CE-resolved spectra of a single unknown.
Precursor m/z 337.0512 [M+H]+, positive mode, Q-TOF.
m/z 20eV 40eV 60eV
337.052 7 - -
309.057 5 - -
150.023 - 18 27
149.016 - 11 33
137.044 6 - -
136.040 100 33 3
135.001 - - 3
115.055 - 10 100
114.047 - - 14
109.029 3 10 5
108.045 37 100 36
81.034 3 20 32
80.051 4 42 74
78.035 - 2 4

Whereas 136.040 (C7H6NO2+) is the most intense fragment under gentle conditions, 115.055 (C9H7+) prevails under harsh ones.
Fragments	150.023 C9H7Cl+; 149.016 C9H6Cl+; 136.040 C7H6NO2+; 115.055 C9H7+; 114.047 C9H6+; 108.045 C6H6NO+; 80.051 C5H6N+
Formula	C16H14Cl2N2O2
Smiles	O=C(NC1(c2ccc(Cl)c(Cl)c2)CC1)c1ocnc1C1CC1
Name	4-cyclopropyl-N-[1-(3,4-dichlorophenyl)cyclopropyl]-1,3-oxazole-5-carboxamide
